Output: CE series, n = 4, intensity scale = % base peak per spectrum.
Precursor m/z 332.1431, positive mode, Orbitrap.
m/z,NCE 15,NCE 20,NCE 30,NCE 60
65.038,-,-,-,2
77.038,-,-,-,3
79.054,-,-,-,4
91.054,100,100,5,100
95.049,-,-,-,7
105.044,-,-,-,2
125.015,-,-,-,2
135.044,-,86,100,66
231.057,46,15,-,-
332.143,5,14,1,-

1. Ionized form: [M+H]+
2. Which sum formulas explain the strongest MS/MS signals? 135.044 C8H7O2+, 91.054 C7H7+
3. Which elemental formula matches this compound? C17H21N3O2S
4. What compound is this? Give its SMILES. CCc1nnc(C2CCN(C(=O)c3ccccc3OC)CC2)s1
